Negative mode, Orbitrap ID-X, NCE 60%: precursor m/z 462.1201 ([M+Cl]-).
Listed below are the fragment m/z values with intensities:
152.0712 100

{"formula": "C20H21F4N3O3", "fragments": "152.0712 C8H10NO2-", "smiles": "O=C(NCC1(c2cc(F)cc(C(F)(F)F)c2)CC1)Nc1cc(C2CCOCC2)on1"}
